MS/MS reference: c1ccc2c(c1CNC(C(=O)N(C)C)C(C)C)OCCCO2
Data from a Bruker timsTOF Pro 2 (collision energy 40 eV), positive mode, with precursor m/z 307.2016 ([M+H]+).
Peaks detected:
# big peaks, over 30%
163.076 [C10H11O2+]	135.045 [C8H7O2+]
# mid-size peaks, 5 to 30%
117.071 [C9H9+]	107.050 [C7H7O+]	79.055 [C6H7+]
# small peaks, up to 5%
145.066 [C10H9O+]	135.082 [C9H11O+]	123.045 [C7H7O2+]	115.055 [C9H7+]	107.086 [C8H11+]	91.055 [C7H7+]	77.039 [C6H5+]
